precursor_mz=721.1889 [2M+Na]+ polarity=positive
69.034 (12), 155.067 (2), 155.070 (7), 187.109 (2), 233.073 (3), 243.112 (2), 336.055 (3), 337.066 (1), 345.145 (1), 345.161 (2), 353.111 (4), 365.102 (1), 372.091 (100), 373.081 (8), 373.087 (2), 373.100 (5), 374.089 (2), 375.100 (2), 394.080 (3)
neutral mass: 349.0984
formula: C17H19NO5S
precursor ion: C34H38N2NaO10S2+
smiles: Cc1cc(C)cc(N(C)S(=O)(=O)c2ccc(OCC(=O)O)cc2)c1
name: 2-{4-[(3,5-dimethylphenyl)(methyl)sulfamoyl]phenoxy}acetic acid
instrument: Bruker timsTOF Pro 2
collision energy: 20/40/60 eV combined
ccs: 259.7
